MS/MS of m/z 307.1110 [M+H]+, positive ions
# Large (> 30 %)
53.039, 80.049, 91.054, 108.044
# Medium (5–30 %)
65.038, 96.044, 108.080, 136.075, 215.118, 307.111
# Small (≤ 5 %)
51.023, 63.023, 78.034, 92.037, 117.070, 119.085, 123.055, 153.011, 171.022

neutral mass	306.1038
candidate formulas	C15H18N2O3S (-0.3 ppm), C13H20F2N2S2 (+0.4 ppm), C10H18F4N2O2S (+4.0 ppm); 28 CHNOPSFCl formulas within 5 ppm
formula	C15H18N2O3S
precursor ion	C15H19N2O3S+
diagnostic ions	91.054 = benzyl/tropylium
smiles	CCOc1ncccc1CNS(=O)(=O)Cc1ccccc1
name	N-[(2-ETHOXYPYRIDIN-3-YL)METHYL]-1-PHENYLMETHANESULFONAMIDE
instrument	Orbitrap ID-X, MSn scans merged into one pseudo-MS2
collision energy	NCE 20/30/40/60 merged
